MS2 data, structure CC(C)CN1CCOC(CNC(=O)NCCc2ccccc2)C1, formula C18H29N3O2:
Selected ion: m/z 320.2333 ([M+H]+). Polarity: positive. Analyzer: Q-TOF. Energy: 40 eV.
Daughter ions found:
156.1392  100%
199.1449  58%
173.1656  33%
130.1235  32%
143.0825  29%
105.0707  28%
100.0764  24%
98.0607  21%
144.1390  14%
88.0759  13%
154.1230  13%
142.1241  10%
74.0604  9%
100.1129  5%
112.1134  5%
114.0929  5%
CCS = 177.0
